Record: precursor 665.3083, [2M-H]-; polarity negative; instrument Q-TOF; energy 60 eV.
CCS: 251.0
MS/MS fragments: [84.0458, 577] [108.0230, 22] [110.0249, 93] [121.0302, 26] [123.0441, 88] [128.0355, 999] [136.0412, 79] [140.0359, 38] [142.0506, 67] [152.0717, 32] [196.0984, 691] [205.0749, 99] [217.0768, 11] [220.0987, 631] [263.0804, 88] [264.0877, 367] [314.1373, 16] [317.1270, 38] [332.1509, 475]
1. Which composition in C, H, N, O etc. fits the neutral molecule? C18H23NO5
2. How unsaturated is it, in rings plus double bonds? 8
3. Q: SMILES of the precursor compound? C1(C(=O)NCc2cccc(OC)c2OC2CCCC2)CC1C(=O)O
4. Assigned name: 2-({[2-(cyclopentyloxy)-3-methoxyphenyl]methyl}carbamoyl)cyclopropane-1-carboxylic acid
